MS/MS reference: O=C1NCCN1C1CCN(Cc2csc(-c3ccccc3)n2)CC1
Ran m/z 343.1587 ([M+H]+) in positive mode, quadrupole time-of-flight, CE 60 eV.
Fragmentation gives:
70.9952 39
77.0397 6 C6H5+
80.0498 2 C5H6N+
82.0660 4 C5H8N+
85.0402 2 C3H5N2O+
104.0498 100 C7H6N+
125.0714 10 C6H9N2O+
130.0647 3
139.0875 14 C7H11N2O+
147.0264 11
162.0375 2 C9H8NS+
174.0375 100 C10H8NS+
CCS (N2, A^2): 181.1
